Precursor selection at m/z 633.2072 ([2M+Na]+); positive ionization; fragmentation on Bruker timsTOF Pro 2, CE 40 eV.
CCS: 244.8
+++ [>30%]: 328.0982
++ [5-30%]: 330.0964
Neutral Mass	305.1086
Formula	C16H19NO3S
